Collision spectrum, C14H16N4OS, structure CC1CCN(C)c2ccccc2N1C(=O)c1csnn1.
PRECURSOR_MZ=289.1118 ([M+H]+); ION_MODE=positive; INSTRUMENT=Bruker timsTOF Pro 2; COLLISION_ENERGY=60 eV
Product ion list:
Big peaks (> 30 %): 119.061 [C7H7N2+]; 133.077 [C8H9N2+]; 157.077 [C10H9N2+] | Mid-size peaks (5–30 %): 84.974; 92.050 [C6H6N+]; 116.050 [C8H6N+]; 131.063; 145.076 [C9H9N2+]
